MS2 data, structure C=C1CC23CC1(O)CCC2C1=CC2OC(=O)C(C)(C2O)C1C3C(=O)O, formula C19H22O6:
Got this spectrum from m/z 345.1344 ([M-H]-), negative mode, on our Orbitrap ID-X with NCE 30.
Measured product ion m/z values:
71.0499 239 C4H7O-
83.0499 185 C5H7O-
143.0863 999 C11H11-
221.1326 423 C17H17-
239.1432 749 C17H19O-
257.1536 50 C17H21O2-
273.1483 215 C17H21O3-
345.1322 86 C19H21O6-
